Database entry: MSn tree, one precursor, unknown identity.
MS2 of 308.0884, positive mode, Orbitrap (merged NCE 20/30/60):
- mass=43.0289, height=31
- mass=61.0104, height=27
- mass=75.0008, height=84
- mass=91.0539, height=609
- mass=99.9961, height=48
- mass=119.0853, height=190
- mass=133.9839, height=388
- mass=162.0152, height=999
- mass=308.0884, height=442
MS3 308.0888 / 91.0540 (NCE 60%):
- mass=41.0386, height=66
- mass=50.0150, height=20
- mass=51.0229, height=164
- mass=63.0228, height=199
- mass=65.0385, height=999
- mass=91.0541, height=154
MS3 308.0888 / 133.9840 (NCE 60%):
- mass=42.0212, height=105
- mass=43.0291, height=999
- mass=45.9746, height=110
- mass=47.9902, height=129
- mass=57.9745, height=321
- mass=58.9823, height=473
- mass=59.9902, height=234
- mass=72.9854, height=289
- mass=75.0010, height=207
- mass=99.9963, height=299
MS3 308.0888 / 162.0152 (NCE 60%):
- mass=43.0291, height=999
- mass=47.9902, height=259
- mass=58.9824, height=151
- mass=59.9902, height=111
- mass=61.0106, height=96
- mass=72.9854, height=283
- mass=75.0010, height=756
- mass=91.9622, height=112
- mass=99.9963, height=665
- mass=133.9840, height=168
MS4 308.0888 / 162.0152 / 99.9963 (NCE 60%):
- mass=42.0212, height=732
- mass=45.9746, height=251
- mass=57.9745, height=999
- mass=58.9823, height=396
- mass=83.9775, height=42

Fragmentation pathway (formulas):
C14H18N3OS2+, minus C7H11N3OS2 gives C7H7+
C14H18N3OS2+, minus C12H14O gives C2H4N3S2+
C14H18N3OS2+, minus C10H10O gives C4H8N3S2+, minus C2H6S gives C2H2N3S+
What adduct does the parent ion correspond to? [M+H]+
Give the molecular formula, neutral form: C14H17N3OS2
Deduced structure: CCSc1nnc(NC(=O)C(CC)c2ccccc2)s1
Identify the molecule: N-[5-(ethylsulfanyl)-1,3,4-thiadiazol-2-yl]-2-phenylbutanamide
